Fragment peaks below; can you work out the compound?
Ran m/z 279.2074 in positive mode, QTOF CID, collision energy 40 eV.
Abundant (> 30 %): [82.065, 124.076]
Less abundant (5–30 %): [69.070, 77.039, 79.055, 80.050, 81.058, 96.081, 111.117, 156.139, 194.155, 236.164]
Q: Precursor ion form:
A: [M+H]+
Q: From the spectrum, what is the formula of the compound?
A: C16H26N2O2
Q: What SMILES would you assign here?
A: CCC1CCC(C(=O)NC(C)c2c(C)noc2C)CC1
